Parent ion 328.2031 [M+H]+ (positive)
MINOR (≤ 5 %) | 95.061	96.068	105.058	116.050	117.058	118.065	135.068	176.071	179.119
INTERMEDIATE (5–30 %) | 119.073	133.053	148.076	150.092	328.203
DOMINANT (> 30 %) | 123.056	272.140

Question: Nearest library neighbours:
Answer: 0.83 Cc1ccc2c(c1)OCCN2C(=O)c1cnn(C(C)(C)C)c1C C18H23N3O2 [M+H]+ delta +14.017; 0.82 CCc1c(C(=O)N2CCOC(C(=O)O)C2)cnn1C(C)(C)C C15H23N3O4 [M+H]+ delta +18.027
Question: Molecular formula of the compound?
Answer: C19H25N3O2
Question: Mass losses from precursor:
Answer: C4H8 (butene) to 272.140
Question: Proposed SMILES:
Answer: c1(C(=O)N2CCc3cc(OC)ccc32)c(C)nn(C(C)(C)C)c1C
Question: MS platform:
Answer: Bruker timsTOF Pro 2
Question: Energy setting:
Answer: 20/40/60 eV combined
Question: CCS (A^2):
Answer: 184.5
